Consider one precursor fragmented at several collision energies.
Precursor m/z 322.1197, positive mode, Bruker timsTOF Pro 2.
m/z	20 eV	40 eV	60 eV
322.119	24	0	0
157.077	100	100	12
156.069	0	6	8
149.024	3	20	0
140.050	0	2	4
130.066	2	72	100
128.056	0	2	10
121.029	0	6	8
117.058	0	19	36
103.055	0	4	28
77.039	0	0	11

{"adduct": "[M+H]+", "formula": "C18H15N3O3", "smiles": "c1(C(=O)O)ccc(C(=O)NCc2ccccc2-n2cccn2)cc1", "name": "4-({[2-(1H-pyrazol-1-yl)phenyl]methyl}carbamoyl)benzoic acid"}
